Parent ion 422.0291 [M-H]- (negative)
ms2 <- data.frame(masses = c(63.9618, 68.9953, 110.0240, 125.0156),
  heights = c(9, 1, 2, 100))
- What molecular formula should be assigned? C19H18ClNO4S2
- Please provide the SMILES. O=C(NCCc1cccs1)c1ccc(CS(=O)(=O)Cc2ccccc2Cl)o1
- MS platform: Orbitrap ID-X
- Collision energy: NCE 60%
